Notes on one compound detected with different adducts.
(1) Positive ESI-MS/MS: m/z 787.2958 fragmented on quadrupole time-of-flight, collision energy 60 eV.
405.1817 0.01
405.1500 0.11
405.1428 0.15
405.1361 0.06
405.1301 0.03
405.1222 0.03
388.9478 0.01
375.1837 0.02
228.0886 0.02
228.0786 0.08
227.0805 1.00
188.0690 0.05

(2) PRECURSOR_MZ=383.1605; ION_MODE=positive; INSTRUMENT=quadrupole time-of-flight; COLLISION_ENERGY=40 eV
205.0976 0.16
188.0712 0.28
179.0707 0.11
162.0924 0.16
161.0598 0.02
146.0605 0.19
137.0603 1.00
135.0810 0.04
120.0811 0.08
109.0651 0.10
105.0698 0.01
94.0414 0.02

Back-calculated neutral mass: 382.1533 from 787.2958 as [2M+Na]+, 382.1532 from 383.1605 as [M+H]+.
1. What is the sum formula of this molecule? C21H22N2O5
2. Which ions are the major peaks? from the [2M+Na]+ precursor, 405.1428 C21H22N2NaO5+, 228.0786 C15H11NNa+, 227.0805 C13H11N2O2+, 188.0690 C9H11NNaO2+
3. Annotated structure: COc1ccc(C(CC(=O)O)NC(=O)c2ccc3c(c2)CCN3C(C)=O)cc1
